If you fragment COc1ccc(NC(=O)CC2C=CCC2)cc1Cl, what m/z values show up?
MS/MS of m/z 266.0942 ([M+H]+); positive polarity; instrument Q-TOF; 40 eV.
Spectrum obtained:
Large (over 30%):
156.0219
Medium (5 to 30%):
80.0132 83.0857 106.0295 123.0686
Small (up to 5%):
67.0545 78.0344 81.0698 108.0456 224.0831
Collision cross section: 162.6
